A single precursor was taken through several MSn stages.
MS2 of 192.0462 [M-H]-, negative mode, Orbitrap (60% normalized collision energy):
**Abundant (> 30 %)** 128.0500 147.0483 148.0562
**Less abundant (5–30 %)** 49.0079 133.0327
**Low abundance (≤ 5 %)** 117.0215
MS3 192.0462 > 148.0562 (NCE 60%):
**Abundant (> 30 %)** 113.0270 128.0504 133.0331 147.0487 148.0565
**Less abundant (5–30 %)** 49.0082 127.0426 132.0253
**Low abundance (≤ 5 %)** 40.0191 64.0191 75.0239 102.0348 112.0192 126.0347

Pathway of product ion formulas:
C10H7FNO2- -(CO2)-> C9H7FN-
FORMULA	C10H8FNO2
NAME	6-fluoro-4-methyl-1H-indole-2-carboxylic acid
SMILES	Cc1cc(F)cc2[nH]c(C(=O)O)cc12
